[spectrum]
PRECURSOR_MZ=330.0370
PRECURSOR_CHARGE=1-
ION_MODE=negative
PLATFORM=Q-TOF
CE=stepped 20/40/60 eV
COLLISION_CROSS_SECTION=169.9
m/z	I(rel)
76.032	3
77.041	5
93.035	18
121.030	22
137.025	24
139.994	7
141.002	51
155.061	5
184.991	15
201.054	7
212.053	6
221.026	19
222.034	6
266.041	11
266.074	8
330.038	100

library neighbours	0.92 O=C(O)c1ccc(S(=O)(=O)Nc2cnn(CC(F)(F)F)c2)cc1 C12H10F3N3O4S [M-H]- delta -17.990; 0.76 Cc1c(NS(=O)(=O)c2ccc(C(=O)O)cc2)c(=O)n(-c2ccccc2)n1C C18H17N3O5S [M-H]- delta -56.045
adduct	[M-H]-
neutral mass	331.0438
formula	C12H11F2N3O4S
rdbe	8
smiles	O=C(O)c1ccc(S(=O)(=O)Nc2cnn(CC(F)F)c2)cc1
